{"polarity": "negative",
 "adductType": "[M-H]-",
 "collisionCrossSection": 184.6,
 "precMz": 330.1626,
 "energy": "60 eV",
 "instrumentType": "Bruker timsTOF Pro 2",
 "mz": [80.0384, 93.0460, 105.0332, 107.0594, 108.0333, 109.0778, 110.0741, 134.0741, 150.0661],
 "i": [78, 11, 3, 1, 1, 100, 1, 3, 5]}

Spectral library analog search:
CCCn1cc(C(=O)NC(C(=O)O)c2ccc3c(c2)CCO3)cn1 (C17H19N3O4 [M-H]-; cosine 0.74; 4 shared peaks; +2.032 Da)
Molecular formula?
C18H22FN3O2
Can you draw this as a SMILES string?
CCCc1[nH]ncc1C(=O)NCC1CCOC1c1ccc(F)cc1
